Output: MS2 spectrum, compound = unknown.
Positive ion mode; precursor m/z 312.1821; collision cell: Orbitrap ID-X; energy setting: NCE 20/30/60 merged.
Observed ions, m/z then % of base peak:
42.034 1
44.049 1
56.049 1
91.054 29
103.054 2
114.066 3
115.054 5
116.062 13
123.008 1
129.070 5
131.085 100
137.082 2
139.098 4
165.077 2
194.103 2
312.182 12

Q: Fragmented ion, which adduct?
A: [M+H-H2O]+
Q: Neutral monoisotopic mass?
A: 329.1852
Q: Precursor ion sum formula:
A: C17H22N5O+
Q: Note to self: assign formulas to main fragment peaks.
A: 131.085 C10H11+; 116.062 C9H8+; 91.054 C7H7+
Q: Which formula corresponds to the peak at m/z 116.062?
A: C9H8+
Q: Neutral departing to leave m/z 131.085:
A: C7H11N5O
Q: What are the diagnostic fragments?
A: 91.054 = benzyl/tropylium
Q: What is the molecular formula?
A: C17H23N5O2
Q: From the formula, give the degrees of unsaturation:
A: 9
Q: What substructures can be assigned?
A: alcohol; urea; benzene ring
Q: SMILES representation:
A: C(C)(C)(O)c1ccc(CNC(=O)N2CCn3nc(C)nc3C2)cc1
